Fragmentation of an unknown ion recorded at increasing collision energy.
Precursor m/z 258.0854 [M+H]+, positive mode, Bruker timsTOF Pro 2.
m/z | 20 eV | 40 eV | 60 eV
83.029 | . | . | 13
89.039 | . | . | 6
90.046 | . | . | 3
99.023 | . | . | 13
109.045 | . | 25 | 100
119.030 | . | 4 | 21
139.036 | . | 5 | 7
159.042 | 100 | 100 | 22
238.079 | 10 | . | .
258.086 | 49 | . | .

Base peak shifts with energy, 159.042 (C8H6F3+) first, then 109.045 (C7H6F+) at the top of the ramp.
- Which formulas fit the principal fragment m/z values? 238.079 C11H10F2N3O+; 159.042 C8H6F3+; 109.045 C7H6F+
- Write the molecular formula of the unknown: C11H10F3N3O
- Structure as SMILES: Cc1noc(NCc2cccc(C(F)(F)F)c2)n1
